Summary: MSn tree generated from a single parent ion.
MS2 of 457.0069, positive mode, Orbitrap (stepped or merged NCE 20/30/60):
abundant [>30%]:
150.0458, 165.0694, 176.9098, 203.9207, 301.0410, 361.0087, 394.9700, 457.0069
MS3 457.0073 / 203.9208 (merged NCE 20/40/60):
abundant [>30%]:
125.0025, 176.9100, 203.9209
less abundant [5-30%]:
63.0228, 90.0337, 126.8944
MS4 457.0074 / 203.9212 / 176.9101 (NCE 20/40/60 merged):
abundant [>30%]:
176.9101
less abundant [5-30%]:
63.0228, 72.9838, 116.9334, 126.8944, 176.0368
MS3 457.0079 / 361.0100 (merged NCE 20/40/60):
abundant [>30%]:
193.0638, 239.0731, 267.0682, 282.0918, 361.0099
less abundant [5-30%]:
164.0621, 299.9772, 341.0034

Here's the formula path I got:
C17H16BrClFN4O3+, minus C11H12FN3O3 gives C6H4BrClN+, minus CHN gives C5H3BrCl+
Q: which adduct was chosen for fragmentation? [M+H]+. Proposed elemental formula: C17H15BrClFN4O3. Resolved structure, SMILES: Cn1cnc2c(F)c(Nc3ccc(Br)cc3Cl)c(C(=O)NOCCO)cc21. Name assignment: Selumetinib.
